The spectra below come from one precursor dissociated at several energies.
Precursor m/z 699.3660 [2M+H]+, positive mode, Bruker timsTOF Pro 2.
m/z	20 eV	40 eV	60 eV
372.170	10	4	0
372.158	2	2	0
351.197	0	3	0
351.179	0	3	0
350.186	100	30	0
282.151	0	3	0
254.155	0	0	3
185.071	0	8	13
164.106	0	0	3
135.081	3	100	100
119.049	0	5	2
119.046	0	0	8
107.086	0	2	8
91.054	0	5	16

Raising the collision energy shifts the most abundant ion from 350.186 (C21H24N3O2+) to 135.081 (C9H11O+).
FORMULA: C21H23N3O2
SMILES: CCOc1ccccc1CN(C)C(=O)c1ccc(Cn2cccn2)cc1
